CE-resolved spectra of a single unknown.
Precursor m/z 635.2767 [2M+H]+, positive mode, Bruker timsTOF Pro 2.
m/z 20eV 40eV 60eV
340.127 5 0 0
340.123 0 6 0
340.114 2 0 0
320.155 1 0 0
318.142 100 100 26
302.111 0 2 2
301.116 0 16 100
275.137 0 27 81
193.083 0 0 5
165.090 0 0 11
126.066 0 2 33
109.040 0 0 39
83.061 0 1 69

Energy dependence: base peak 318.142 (C14H19F3N3O2+) at low CE -> 301.116 (C14H16F3N2O2+) at high CE.
FORMULA	C14H18F3N3O2
SMILES	NC(=O)c1cc(NC(=O)CC2CCC(C(F)(F)F)CC2)c[nH]1
